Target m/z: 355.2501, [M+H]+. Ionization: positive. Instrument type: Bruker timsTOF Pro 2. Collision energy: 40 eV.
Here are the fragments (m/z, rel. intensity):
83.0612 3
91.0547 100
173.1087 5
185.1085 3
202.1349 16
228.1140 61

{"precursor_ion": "C21H31N4O+", "fragments": "228.1140 C13H14N3O+; 202.1349 C12H16N3+; 91.0547 C7H7+", "formula": "C21H30N4O", "rdbe": "9", "smiles": "CCC1CCC(NC(=O)NCCc2nccn2Cc2ccccc2)CC1"}
